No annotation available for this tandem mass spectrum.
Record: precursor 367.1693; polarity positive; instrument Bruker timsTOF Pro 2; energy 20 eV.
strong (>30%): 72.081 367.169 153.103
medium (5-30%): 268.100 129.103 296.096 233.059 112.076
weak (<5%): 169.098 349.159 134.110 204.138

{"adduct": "[M+H]+", "formula": "C18H26N2O4S", "groups": "amide, benzene ring, pyrrolidine", "name": "N-[2-oxo-2-(pyrrolidin-1-yl)ethyl]-2-(2,3,5,6-tetramethylbenzenesulfonyl)acetamide", "smiles": "Cc1cc(C)c(C)c(S(=O)(=O)CC(=O)NCC(=O)N2CCCC2)c1C"}
